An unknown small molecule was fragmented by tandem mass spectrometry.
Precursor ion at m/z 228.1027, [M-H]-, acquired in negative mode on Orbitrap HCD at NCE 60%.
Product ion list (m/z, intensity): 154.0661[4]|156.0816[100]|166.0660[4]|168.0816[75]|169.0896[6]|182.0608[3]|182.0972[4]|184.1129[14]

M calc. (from [M-H]-): 228.1027 + 1.0073 = 229.1100 Da
We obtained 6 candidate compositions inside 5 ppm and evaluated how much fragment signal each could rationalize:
C14H15NO2 -1.3 ppm, 100%
C5H17FN5O2P -1.8 ppm, 100%
C9H16ClN5 +2.4 ppm, 0%
C6H17ClFN5O -2.6 ppm, 1%
Result: C14H15NO2 (-1.3 ppm, RDBE 8). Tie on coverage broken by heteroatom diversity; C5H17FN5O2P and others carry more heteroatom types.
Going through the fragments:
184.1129 C13H14N-, loss of carbon dioxide (CO2)
182.0972 C13H12N-, loss of formic acid (or H2O + CO) (CH2O2)
182.0608 C12H8NO-, loss of C2H6O
169.0896 C12H11N-, loss of C2H3O2
168.0816 C12H10N-, loss of acetic acid (C2H4O2)
166.0660 C12H8N-, loss of C2H6O2
156.0816 C11H10N-, loss of C3H4O2
154.0661 C11H8N-, loss of C3H6O2
Possible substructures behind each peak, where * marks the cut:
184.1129 *CC1CCCc2c1[nH]c1ccccc21
182.0972 *CC1CCCc2c1[nH]c1ccccc21
169.0896 *C1CCCc2c1[nH]c1ccccc21
168.0816 *C1CCCc2c1[nH]c1ccccc21
These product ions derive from O=C(O)CC1CCCc2c1[nH]c1ccccc21, molecular formula C14H15NO2.
